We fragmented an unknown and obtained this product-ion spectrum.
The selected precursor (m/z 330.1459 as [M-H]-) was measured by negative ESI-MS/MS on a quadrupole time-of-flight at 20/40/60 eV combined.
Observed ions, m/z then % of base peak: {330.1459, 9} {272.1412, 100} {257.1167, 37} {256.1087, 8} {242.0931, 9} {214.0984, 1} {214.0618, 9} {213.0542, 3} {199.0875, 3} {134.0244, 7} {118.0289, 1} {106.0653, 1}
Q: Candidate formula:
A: C17H21N3O4
Q: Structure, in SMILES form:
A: Cc1nn(C(C)C)cc1C(=O)N(C)c1ccc(OCC(=O)O)cc1
